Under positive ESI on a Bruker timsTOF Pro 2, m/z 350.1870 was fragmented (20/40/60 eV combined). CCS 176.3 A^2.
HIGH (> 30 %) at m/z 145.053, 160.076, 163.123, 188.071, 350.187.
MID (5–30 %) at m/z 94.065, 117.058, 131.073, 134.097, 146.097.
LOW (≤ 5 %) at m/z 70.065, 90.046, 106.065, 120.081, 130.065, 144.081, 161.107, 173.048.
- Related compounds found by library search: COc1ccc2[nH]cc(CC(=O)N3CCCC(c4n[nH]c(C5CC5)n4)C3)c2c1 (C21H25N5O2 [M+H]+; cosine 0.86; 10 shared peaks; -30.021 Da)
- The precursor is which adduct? [M+H]+
- exact_mass_neutral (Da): 349.1790
- Which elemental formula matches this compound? C21H23N3O2
- Can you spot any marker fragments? 130.065 = indolylmethyl (quinolinium); 70.065 = pyrrolinium (proline/pyrrolidine immonium)
- Total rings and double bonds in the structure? 12
- Contained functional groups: amide; methoxy; benzene ring; pyridine; indole; pyrrolidine
- Structure, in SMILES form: COc1ccc2[nH]cc(CC(=O)N3CCCC3c3cccc(C)n3)c2c1
